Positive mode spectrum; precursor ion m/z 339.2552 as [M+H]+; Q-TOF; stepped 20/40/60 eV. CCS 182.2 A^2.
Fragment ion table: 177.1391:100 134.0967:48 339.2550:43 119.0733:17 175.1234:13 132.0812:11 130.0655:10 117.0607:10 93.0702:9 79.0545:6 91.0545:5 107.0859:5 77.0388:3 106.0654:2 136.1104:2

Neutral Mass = 338.2470
Formula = C21H30N4
Groups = tertiary amine, pyridine, pyrrolidine
Name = methyl({[(2R,3S)-1-methyl-2-(pyridin-3-yl)pyrrolidin-3-yl]methyl}){[6-(propan-2-yl)pyridin-2-yl]methyl}amine
Smiles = CC(C)c1cccc(CN(C)CC2CCN(C)C2c2cccnc2)n1
